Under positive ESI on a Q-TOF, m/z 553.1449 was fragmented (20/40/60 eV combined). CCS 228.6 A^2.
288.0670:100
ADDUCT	[2M+Na]+
FORMULA	C13H15NO3S
